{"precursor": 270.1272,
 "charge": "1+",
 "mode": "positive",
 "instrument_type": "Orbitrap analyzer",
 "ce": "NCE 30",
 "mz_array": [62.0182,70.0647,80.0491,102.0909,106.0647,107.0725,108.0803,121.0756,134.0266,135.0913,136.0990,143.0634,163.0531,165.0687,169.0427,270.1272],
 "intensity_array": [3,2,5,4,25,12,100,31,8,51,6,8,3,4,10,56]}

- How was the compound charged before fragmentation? [M+H]+
- Monoisotopic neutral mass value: 269.1198
- Composition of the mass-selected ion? C12H20N3O2S+
- Which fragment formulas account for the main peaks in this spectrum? 135.0913 C8H11N2+; 121.0756 C7H9N2+; 108.0803 C7H10N+
- Determine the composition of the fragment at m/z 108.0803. C7H10N+
- Which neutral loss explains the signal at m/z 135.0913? C4H9NO2S
- Suggest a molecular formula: C12H19N3O2S
- Total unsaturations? 5
- Substructures: sulfonamide; pyridine; pyrrolidine
- Connectivity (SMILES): CC(c1cccnc1)N(C)S(=O)(=O)N1CCCC1
- Name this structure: N-methyl-N-[1-(pyridin-3-yl)ethyl]pyrrolidine-1-sulfonamide
